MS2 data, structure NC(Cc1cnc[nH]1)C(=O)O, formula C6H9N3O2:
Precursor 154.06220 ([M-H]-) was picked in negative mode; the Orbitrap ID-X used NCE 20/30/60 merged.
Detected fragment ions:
| 66.03439 | 4 |;
| 67.02962 | 8 |;
| 72.00860 | 6 |;
| 80.03748 | 9 |;
| 81.04532 | 9 |;
| 93.04534 | 56 |;
| 108.05634 | 5 |;
| 109.04037 | 3 |;
| 110.07200 | 11 |;
| 136.05127 | 8 |;
| 137.03527 | 31 |;
| 154.06183 | 100 |
